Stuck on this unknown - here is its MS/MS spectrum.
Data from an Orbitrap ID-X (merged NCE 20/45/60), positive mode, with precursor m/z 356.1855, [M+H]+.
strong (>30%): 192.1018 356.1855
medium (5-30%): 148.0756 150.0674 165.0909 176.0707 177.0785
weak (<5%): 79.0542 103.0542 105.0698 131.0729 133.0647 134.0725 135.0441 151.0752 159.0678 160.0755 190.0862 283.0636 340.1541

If [M+H]+ is correct, the neutral compound is 356.1855 - 1.0073 = 355.1782 Da.
5 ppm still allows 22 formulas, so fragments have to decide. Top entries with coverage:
C21H25NO4 -0.4 ppm, 99%
C16H26ClN5O2 +2.0 ppm, 99%
C14H25N7O2S -2.3 ppm, 99%
C15H26N5O3P +2.5 ppm, 98%
Rather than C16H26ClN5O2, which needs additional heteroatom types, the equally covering C21H25NO4 is selected (-0.4 ppm, RDBE 10).
What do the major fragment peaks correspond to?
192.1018 C11H14NO2+, loss of C10H12O2
177.0785 C10H11NO2+, loss of C11H15O2
176.0707 C10H10NO2+, loss of C11H16O2
165.0909 C10H13O2+, loss of C11H13NO2
150.0674 C9H10O2+, loss of C12H16NO2
Everything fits Rotundine, C21H25NO4, SMILES COc1cc2c(cc1OC)C1Cc3ccc(OC)c(OC)c3CN1CC2.
